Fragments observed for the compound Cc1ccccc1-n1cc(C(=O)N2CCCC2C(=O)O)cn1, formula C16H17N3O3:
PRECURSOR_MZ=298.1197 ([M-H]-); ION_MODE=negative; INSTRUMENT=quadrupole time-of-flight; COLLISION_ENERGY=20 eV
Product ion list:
+++, >30%: [227.119	298.119	157.077	254.129]
++, 5-30%: [203.119	114.055	280.108]
Collision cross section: 173.2
